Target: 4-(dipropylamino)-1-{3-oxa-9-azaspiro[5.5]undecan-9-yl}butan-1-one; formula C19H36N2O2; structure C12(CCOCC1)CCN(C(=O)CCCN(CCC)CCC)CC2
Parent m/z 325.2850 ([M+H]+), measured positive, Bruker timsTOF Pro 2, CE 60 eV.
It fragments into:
{"mz_values": [224.165, 81.070, 93.070, 95.086, 67.055, 98.060, 79.055, 110.097, 109.101, 152.107, 140.108, 91.054], "intensity_values": [1000, 188, 178, 171, 125, 114, 113, 102, 90, 85, 79, 68]}
CCS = 187.9
